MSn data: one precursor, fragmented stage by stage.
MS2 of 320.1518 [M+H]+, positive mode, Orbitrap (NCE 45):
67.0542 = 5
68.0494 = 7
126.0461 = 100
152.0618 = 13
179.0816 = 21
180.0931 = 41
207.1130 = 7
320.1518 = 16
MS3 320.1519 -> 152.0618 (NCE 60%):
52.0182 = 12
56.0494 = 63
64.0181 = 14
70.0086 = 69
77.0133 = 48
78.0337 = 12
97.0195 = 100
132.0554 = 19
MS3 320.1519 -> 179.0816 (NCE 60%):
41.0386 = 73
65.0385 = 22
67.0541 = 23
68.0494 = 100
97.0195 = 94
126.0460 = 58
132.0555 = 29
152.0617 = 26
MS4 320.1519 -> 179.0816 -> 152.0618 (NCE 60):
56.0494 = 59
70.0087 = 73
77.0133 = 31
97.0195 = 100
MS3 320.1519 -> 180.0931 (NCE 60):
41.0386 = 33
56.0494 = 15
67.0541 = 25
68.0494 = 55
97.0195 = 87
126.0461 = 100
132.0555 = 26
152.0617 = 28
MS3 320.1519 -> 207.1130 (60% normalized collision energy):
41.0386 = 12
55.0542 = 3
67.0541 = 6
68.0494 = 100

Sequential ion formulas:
C15H19FN5O2+ -(C8H12N2O2)-> C7H7FN3+
C15H19FN5O2+ -(C6H8FN3)-> C9H11N2O2+
C15H19FN5O2+ -(C6H8N2O2)-> C9H11FN3+
C15H19FN5O2+ -(C4H4FN3)-> C11H15N2O2+
Molecular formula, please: C15H18FN5O2. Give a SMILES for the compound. O=C1CN(C2CCN(c3ncncc3F)CC2)C(=O)N1C1CC1.
